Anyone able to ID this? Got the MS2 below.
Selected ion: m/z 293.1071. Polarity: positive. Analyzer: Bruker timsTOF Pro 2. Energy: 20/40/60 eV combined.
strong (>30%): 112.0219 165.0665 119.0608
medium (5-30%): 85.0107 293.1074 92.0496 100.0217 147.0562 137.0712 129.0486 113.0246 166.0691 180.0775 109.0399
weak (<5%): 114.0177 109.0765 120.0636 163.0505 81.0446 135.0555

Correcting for [M+H]+, the parent compound comes out at 293.1071 - 1.0073 = 292.0998 Da.
With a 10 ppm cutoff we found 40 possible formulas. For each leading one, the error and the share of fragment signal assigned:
C13H16N4O2S +1.5 ppm, 96%
C10H17FN4O3S -2.5 ppm, 91%
C11H21N2O3PS -4.2 ppm, 88%
C8H17ClN8S +4.4 ppm, 84%
C11H15F3N4S +9.8 ppm, 65%
Best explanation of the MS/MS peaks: C13H16N4O2S (+1.5 ppm, RDBE 8).
Proposed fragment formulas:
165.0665 C8H9N2O2+, loss of C5H8N2S
119.0608 C7H7N2+, loss of C6H10N2O2S
112.0219 C5H6NS+, loss of C8H11N3O2
100.0217 C4H6NS+, loss of C9H11N3O2
92.0496 C6H6N+, loss of C7H11N3O2S
Identified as Cc1ncsc1CNC(=O)c1c[nH]nc1C1CCOC1 (molecular formula C13H16N4O2S).
